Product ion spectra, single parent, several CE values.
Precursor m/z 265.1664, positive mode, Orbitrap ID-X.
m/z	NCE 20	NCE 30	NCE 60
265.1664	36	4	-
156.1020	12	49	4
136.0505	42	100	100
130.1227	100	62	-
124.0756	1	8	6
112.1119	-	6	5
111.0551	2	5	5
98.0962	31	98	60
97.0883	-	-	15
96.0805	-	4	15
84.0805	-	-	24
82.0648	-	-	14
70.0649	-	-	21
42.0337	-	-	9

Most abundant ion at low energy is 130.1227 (C7H16NO+); at high energy it is 136.0505 (C6H6N3O+).
{"adduct": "[M+H]+", "fragments": "156.1020 C8H14NO2+, 136.0505 C6H6N3O+, 130.1227 C7H16NO+, 98.0962 C6H12N+, 97.0883 C6H11N+, 96.0805 C6H10N+, 84.0805 C5H10N+, 82.0648 C5H8N+", "formula": "C13H20N4O2", "smiles": "C1CCC(C)(OC)CN1C(=O)Nc1ccnnc1C"}
